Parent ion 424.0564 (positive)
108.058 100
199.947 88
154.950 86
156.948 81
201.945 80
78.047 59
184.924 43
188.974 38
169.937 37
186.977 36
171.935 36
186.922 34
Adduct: [M+H]+
Formula: C19H19BrFNO4
Fragments: 199.947 C7H5BrO2+, 78.047 C6H6+
Smiles: COc1cc(C(=O)N2CCOC(c3ccc(F)cc3)C2)cc(OC)c1Br
Instrument: Bruker timsTOF Pro 2
Collision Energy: 60 eV
Ccs: 192.5
